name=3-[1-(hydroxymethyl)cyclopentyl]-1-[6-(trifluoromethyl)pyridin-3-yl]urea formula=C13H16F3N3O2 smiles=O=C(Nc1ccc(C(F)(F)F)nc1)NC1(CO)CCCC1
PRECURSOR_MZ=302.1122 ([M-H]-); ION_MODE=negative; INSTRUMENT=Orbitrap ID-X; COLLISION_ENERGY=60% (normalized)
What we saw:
m/z:41.9981, y:6, ion:CNO-
m/z:50.0032, y:3
m/z:101.0140, y:9, ion:C6HN2-
m/z:121.0203, y:6, ion:C6H2FN2-
m/z:139.0309, y:3
m/z:141.0265, y:39, ion:C6H3F2N2-
m/z:161.0327, y:100, ion:C6H4F3N2-
